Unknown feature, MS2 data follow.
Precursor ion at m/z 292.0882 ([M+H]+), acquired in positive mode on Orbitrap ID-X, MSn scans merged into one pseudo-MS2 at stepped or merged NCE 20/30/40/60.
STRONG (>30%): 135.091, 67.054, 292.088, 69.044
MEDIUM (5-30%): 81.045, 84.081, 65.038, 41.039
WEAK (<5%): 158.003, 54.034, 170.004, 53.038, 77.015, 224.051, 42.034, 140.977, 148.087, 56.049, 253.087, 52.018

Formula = C11H18ClN3O2S
Smiles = O=S(=O)(CCCCl)NC1CC(Cn2cccn2)C1
